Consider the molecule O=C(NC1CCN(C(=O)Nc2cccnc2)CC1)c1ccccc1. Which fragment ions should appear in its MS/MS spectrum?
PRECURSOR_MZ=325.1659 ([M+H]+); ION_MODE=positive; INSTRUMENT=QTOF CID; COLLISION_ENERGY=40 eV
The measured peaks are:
77.0393(67) "C6H5+"; 84.0814(64) "C5H10N+"; 105.0340(415) "C7H5O+"; 121.0400(999) "C6H5N2O+"
Ion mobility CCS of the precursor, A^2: 180.9
